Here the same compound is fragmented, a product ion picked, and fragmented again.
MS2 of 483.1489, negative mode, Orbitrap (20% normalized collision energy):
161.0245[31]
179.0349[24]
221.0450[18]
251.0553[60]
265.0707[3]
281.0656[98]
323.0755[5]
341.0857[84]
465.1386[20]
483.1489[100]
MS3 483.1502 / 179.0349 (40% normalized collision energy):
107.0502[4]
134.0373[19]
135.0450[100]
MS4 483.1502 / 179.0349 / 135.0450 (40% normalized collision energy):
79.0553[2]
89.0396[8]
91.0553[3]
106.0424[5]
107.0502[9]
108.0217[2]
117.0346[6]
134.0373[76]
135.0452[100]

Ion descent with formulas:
C22H27O12-, minus C13H20O8 gives C9H7O4-, minus CO2 gives C8H7O2-
Q: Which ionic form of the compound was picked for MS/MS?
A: [M-H]-
Q: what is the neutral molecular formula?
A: C22H28O12
Q: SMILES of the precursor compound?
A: CC(COC1OC(COC(=O)C=Cc2ccc(O)c(O)c2)C(O)C(O)C1O)C1(O)COC(=O)C1
